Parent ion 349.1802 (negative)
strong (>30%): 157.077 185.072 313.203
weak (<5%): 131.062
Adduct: [M+Cl]-
Candidate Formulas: C18H26N4O (+0.4 ppm), C13H26F4N4 (+4.6 ppm), C11H23FN10 (+5.3 ppm), C17H31ClN2O (-5.4 ppm); 14 CHNOPSFCl formulas within 10 ppm
Formula: C18H26N4O
Fragments: 313.203 C18H25N4O-, 185.072 C11H9N2O-, 157.077 C10H9N2-
Groups: amide; primary amine; benzene ring; piperidine; imidazole
Smiles: Cc1cccc2[nH]c(CCC(=O)N3CCCC(C(C)N)C3)nc12
Instrument: Bruker timsTOF Pro 2
Collision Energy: stepped 20/40/60 eV
Ccs: 185.8
